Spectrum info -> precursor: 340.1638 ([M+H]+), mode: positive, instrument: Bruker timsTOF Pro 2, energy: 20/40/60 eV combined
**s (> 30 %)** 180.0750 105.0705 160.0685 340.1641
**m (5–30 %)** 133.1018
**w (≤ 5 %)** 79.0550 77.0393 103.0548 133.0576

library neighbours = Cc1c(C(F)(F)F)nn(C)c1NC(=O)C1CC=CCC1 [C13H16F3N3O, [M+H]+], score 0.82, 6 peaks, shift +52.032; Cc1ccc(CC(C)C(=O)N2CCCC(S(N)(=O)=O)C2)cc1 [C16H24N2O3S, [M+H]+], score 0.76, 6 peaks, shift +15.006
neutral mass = 339.1558
candidate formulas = C17H20F3N3O (+2.0 ppm), C13H22N7O2P (-2.2 ppm), C15H25N5S2 (+4.1 ppm), C11H23ClFN7O2 (-6.1 ppm), C14H21N5O5 (+6.6 ppm); 42 CHNOPSFCl formulas within 10 ppm
formula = C17H20F3N3O
fragments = 180.0750 C6H9F3N3+, 160.0685 C6H8F2N3+
smiles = Cc1ccc(CC(C)C(=O)Nc2c(C)c(C(F)(F)F)nn2C)cc1
name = N-[1,4-dimethyl-3-(trifluoromethyl)-1H-pyrazol-5-yl]-2-methyl-3-(4-methylphenyl)propanamide
